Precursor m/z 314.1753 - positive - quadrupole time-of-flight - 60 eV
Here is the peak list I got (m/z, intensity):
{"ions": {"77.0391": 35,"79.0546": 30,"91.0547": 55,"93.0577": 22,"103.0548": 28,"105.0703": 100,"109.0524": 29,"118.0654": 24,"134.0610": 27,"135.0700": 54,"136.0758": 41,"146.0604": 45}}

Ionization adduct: [M+H]+
Formula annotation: C19H23NO3
SMILES: CCc1cc(O)ccc1NC(=O)CCOc1ccc(C)cc1C
